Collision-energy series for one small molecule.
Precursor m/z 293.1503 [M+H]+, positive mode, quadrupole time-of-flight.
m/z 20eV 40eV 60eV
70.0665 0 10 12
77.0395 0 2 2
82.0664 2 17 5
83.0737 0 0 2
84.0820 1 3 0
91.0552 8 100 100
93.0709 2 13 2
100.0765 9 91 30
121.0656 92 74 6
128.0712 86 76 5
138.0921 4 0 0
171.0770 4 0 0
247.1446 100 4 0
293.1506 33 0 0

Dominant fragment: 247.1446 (C14H19N2O2+) at low energy, 91.0552 (C7H7+) at high energy.
1. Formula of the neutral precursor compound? C15H20N2O4
2. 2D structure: COc1ccccc1CNC(=O)CN1CCCC1C(=O)O
3. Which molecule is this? 1-({[(2-methoxyphenyl)methyl]carbamoyl}methyl)pyrrolidine-2-carboxylic acid
